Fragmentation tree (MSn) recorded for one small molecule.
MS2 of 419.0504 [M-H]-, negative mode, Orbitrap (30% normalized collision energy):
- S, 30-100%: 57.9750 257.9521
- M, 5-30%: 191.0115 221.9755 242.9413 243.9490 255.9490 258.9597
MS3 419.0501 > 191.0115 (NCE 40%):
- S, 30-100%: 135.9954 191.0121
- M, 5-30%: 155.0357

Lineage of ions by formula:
C19H17Cl2N4OS- -(C11H13ClOS)-> C8H4ClN4-
- Composition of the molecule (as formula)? C19H18Cl2N4OS
- What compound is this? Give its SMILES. Cc1cc(C)c(C(=O)CSc2nnc(-c3ccc(Cl)cc3Cl)n2N)c(C)c1
